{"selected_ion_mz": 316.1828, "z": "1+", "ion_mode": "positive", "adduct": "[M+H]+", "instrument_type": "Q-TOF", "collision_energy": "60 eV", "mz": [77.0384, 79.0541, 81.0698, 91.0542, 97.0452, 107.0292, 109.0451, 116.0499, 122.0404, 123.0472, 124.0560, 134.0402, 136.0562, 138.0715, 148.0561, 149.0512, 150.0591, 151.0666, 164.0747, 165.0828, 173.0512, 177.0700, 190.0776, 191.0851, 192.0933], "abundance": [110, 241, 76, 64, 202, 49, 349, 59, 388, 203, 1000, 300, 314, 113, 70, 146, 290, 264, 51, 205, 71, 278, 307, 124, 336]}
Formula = C18H22FN3O
Smiles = Cn1cnc(-c2ccc(F)cc2)c1NC(=O)CCC1CCCC1
